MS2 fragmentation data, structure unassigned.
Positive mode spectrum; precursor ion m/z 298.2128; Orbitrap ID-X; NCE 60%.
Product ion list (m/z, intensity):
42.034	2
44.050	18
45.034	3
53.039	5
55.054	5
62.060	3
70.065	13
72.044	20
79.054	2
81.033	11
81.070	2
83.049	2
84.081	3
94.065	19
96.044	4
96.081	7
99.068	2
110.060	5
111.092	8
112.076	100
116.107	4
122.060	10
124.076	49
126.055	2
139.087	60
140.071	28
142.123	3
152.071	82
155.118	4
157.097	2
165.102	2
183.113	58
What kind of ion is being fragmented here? [M+H]+
Q: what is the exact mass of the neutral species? 297.2052
Elemental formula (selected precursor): C15H28N3O3+
Formula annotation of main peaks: 183.113 C9H15N2O2+; 152.071 C8H10NO2+; 139.087 C7H11N2O+; 124.076 C7H10NO+; 112.076 C6H10NO+
Calculated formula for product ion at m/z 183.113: C9H15N2O2+
Which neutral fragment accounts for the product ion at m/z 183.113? C6H13NO
What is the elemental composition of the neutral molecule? C15H27N3O3
Number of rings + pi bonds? 4
Detected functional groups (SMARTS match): amide, lactam, tertiary amine, morpholine
Any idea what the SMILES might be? CN1CCC(C(=O)NCCN2CCOCC2(C)C)CC1=O
